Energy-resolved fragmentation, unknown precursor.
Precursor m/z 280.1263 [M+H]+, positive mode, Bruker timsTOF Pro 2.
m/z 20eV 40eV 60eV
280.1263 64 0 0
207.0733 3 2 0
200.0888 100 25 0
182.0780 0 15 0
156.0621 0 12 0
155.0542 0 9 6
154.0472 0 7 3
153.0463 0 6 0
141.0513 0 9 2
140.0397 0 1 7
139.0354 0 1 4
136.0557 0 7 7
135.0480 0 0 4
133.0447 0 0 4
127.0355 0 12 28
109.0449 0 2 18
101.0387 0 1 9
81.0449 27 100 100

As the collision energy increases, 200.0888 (C10H12F2NO+) gives way to 81.0449 (C4H5N2+) as the dominant ion.
Write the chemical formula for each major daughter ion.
200.0888 C10H12F2NO+; 182.0780 C10H10F2N+; 156.0621 C8H8F2N+; 127.0355 C7H5F2+; 109.0449 C7H6F+; 81.0449 C4H5N2+
Identify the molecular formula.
C14H15F2N3O
Q: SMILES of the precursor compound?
Fc1ccc(C2CN(Cc3c[nH]cn3)CCO2)c(F)c1
